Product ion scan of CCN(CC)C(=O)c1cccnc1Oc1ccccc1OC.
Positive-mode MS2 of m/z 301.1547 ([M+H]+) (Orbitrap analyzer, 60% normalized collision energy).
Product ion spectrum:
S [over 30%]: 213.042,185.047,228.065. M [5 to 30%]: 157.052. W [up to 5%]: 212.034,78.034,129.057,200.070.
